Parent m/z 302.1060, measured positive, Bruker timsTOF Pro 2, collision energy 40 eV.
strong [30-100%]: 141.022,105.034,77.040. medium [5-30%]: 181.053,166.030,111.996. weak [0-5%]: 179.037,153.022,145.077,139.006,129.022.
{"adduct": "[M+H]+", "formula": "C16H16ClN3O", "groups": "amide; aniline nitrogen; benzene ring; pyridine; pyrrolidine; aryl chloride", "smiles": "O=C(NC1CCN(c2ncccc2Cl)C1)c1ccccc1"}
